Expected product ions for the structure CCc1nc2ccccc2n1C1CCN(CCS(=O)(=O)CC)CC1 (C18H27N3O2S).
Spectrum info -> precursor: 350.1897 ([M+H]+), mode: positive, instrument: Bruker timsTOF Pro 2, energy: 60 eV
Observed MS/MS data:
strong (>30%): 82.0654 [C5H8N+] 83.0730 [C5H9N+] 96.0813 [C6H10N+] 110.0969 [C7H12N+]
medium (5-30%): 68.0497 [C4H6N+] 79.0541 [C6H7+] 81.0698 [C6H9+] 132.0689 [C8H8N2+] 147.0925 [C9H11N2+] 150.0590 [C5H12NO2S+]
weak (<5%): 95.0730 [C6H9N+] 121.0325 [C4H9O2S+]
Collision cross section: 182.6
